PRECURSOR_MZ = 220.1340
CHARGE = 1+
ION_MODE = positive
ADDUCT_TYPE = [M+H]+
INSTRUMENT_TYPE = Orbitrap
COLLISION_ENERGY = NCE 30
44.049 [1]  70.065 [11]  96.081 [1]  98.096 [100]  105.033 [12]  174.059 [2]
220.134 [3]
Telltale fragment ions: 105.033 = benzoyl, 70.065 = pyrrolinium (proline/pyrrolidine immonium)
What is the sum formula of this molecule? C13H17NO2
Unsaturation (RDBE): 6
Structural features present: ester; tertiary amine; benzene ring; pyrrolidine
Compound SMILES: CN1CCCC1COC(=O)c1ccccc1
Library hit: (S)-UFR2709
